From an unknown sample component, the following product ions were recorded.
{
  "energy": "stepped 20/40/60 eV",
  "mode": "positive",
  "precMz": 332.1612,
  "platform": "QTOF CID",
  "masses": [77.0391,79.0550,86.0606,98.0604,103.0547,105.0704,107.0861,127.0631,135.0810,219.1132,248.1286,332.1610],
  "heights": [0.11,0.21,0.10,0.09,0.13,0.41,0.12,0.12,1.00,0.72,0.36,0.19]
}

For [M+H]+ the neutral molecule weighs 332.1612 - 1.0073 = 331.1539.
44 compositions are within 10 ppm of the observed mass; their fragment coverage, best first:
C10H21N9O2S +0.1 ppm, 100%
C17H21N3O4 +2.2 ppm, 100%
C12H22ClN7O2 +4.7 ppm, 100%
Equal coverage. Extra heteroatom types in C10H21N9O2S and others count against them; C17H21N3O4 stands (+2.2 ppm, RDBE 9).
Observed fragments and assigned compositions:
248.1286 C14H18NO3+, loss of C3H4N2O
135.0810 C9H11O+, loss of C8H11N3O3
127.0631 C6H9NO2+, loss of C11H13N2O2
107.0861 C8H11+, loss of C9H11N3O4
105.0704 C8H9+, loss of C9H13N3O4
103.0547 C8H7+, loss of C9H15N3O4
79.0550 C6H7+, loss of C11H15N3O4
The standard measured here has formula C17H21N3O4 and structure CCc1ccc(OCC(=O)N2CCOCC2c2nnc(C)o2)cc1.
